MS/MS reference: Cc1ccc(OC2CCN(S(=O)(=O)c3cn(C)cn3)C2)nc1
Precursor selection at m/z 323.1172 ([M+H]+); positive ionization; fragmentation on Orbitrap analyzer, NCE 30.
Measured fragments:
Tall [30-100%]:
131.027 214.065 [C8H12N3O2S+]
Medium [5-30%]:
110.060 [C6H8NO+] 113.017 129.012 [C4H5N2OS+] 162.091 [C10H12NO+] 163.017 323.118 [C14H19N4O3S+]
